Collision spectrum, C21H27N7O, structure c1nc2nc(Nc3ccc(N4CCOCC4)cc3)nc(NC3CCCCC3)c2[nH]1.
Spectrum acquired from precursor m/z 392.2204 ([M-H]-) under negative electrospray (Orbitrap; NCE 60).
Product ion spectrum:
mass=106.0281;height=45
mass=107.0360;height=37
mass=132.0312;height=15 C5H2N5-
mass=202.0980;height=66
mass=239.0916;height=13
mass=264.0995;height=18 C13H10N7-
mass=266.1152;height=10 C13H12N7-
mass=268.1197;height=9
mass=308.1256;height=100 C15H14N7O-
mass=309.1332;height=16 C15H15N7O-
mass=310.1411;height=40 C15H16N7O-
mass=321.1696;height=37
mass=334.1771;height=7 C18H20N7-
mass=346.1772;height=31 C19H20N7-
mass=348.1928;height=11 C19H22N7-
mass=392.2193;height=43 C21H26N7O-
